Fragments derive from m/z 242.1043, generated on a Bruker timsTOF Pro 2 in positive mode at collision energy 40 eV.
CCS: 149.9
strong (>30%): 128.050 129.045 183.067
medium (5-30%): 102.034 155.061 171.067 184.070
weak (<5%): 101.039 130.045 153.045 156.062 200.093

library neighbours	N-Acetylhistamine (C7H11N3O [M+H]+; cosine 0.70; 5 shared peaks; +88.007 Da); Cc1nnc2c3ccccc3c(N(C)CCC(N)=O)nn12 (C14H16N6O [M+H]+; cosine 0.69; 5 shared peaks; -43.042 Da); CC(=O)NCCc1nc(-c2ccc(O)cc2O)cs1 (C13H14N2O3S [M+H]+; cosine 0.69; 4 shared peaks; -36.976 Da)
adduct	[M+H]+
formula	C12H11N5O
smiles	c12nc(CNC(C)=O)nn1cnc1ccccc12
